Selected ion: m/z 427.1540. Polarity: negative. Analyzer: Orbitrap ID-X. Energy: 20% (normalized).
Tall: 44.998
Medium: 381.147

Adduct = [M+HCOO]-
Candidate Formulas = C17H28ClFO6 (-0.1 ppm), C21H23ClN4O (-0.6 ppm), C24H24F2S (-2.3 ppm); 52 CHNOPSFCl formulas within 5 ppm
Formula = C21H23ClN4O
Fragments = 381.147 C21H22ClN4O-
Neutral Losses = CH2O2 (formic acid from the adduct) to 381.147
Smiles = Cc1nn(CCNC(=O)NCc2ccc(Cl)cc2)c(C)c1-c1ccccc1
